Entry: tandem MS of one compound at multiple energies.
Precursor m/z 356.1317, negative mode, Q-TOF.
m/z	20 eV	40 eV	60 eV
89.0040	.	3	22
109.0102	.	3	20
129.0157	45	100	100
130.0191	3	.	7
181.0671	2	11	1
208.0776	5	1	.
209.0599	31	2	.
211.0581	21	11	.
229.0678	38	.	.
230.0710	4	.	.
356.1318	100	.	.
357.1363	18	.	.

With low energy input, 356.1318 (C17H20F2NO5-) is the prominent product ion; with high energy input, 129.0157 (C6H3F2O-) is.
Question: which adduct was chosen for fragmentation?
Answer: [M-H]-
Question: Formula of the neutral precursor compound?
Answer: C17H21F2NO5
Question: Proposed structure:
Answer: CC(C)C(Oc1ccc(F)cc1F)C(=O)N1CCOC(CC(=O)O)C1
Question: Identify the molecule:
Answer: 2-{4-[2-(2,4-difluorophenoxy)-3-methylbutanoyl]morpholin-2-yl}acetic acid
